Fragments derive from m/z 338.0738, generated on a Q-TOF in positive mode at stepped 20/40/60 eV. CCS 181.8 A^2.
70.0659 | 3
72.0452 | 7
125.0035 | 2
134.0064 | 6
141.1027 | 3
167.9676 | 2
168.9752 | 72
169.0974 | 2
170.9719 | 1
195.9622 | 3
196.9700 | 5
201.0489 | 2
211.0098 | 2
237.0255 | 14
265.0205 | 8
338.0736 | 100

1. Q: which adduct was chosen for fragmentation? [M+H]+
2. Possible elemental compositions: C12H19NO6S2 (+3.4 ppm), C15H16ClN3O2S (+4.0 ppm), C9H17F2NO8S (+6.6 ppm), C11H12N7O4P (-6.9 ppm), C12H14ClF2N3O4 (+7.2 ppm); 96 CHNOPSFCl formulas within 10 ppm
3. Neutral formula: C15H16ClN3O2S
4. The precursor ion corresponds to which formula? C15H17ClN3O2S+
5. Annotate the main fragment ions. 265.0205 C12H10ClN2OS+; 237.0255 C11H10ClN2S+; 196.9700 C8H4ClNOS+; 134.0064 C7H4NS+; 72.0452 C3H6NO+
6. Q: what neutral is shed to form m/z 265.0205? C3H7NO
7. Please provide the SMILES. C(=O)(c1cc2c(Cl)cncc2s1)N1CCCC1C(=O)N(C)C
8. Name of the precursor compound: 1-{4-chlorothieno[2,3-c]pyridine-2-carbonyl}-N,N-dimethylpyrrolidine-2-carboxamide
